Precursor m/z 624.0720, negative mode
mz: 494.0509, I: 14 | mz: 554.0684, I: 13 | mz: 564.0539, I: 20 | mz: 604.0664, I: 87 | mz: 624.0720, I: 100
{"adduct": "[M-H]-", "formula": "C26H17ClF9N3O3", "neutral_losses": "FH (hydrogen fluoride) to 604.0664", "class": "Naphthalenes / Naphthalenecarboxylic acids and derivatives", "smiles": "O=C(CNC(=O)c1ccc(C2=NOC(c3cc(Cl)cc(C(F)(F)F)c3)(C(F)(F)F)C2)c2ccccc12)NCC(F)(F)F", "name": "Afoxolaner", "instrument": "Orbitrap ID-X", "collision_energy": "NCE 20"}
